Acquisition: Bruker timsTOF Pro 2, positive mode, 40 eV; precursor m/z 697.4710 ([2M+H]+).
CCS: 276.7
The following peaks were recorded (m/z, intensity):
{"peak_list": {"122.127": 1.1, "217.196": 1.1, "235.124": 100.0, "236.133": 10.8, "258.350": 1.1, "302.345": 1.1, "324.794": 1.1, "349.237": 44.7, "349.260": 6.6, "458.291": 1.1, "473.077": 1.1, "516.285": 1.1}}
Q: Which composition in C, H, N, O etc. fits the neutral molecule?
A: C19H29FN4O
Q: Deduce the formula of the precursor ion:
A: C38H59F2N8O2+
Q: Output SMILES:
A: CCN1CCN(c2ccc(C(=O)N(C)C3CCNCC3)cc2F)CC1
Q: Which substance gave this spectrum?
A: 4-(4-ethylpiperazin-1-yl)-3-fluoro-N-methyl-N-(piperidin-4-yl)benzamide
